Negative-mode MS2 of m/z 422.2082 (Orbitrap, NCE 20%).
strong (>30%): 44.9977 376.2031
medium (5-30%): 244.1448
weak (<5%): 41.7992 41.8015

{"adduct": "[M+HCOO]-", "formula": "C23H27N3O2", "neutral_losses": "CH2O2 (formic acid from the adduct) to 376.2031", "smiles": "O=C(NC1CC1c1cccnc1)C1CCN(C(=O)CCc2ccccc2)CC1"}
